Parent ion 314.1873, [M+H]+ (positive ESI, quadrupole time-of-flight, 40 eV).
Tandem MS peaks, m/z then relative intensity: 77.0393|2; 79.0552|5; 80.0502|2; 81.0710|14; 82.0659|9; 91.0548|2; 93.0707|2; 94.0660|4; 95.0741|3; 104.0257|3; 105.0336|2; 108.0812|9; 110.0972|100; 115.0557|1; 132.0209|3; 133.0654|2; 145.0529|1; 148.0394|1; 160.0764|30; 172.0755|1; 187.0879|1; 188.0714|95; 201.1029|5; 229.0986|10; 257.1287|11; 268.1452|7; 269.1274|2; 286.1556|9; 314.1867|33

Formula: C18H23N3O2
Smiles: O=C(NC1CC1)c1ccc(C(=O)NC23CCCN(CC2)C3)cc1
Name: N1-{1-azabicyclo[3.2.1]octan-5-yl}-N4-cyclopropylbenzene-1,4-dicarboxamide
